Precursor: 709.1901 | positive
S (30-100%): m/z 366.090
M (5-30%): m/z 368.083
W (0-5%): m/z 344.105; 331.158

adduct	[2M+Na]+
formula	C14H18FN3O4S
rdbe	7
instrument	Bruker timsTOF Pro 2
collision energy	20/40/60 eV combined
ccs	249.1
